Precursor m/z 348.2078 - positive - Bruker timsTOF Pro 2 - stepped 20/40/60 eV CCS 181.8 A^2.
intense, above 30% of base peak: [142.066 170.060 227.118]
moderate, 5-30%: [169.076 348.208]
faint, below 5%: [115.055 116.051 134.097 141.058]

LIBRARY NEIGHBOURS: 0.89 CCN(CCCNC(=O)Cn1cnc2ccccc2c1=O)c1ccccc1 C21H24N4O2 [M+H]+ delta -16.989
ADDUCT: [M+H]+
NEUTRAL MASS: 347.1998
CANDIDATE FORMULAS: C22H25N3O (+2.2 ppm), C16H27F2N3O3 (-4.4 ppm), C17H25F4N3 (+5.9 ppm); 26 CHNOPSFCl formulas within 10 ppm
FORMULA: C22H25N3O
PRECURSOR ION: C22H26N3O+
FRAGMENTS: 227.118 C14H15N2O+; 170.060 C11H8NO+; 142.066 C10H8N+
RDBE: 12
SMILES: CCN(CCCNC(=O)Cc1cccc2cccnc12)c1ccccc1
